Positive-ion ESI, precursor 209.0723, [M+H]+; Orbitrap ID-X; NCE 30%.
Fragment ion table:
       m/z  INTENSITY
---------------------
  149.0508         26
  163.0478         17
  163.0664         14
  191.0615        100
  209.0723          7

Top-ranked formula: C10H9FN2O2. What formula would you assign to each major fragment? 191.0615 C10H8FN2O+, 163.0664 C9H8FN2+, 149.0508 C8H6FN2+. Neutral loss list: H2O (water) to 191.0615, CH2O2 (formic acid (or H2O + CO)) to 163.0664, C2H4O2 (acetic acid) to 149.0508. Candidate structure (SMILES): O=C(O)CCc1nc2c(F)cccc2[nH]1. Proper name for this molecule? 3-(4-fluoro-1H-1,3-benzodiazol-2-yl)propanoic acid.
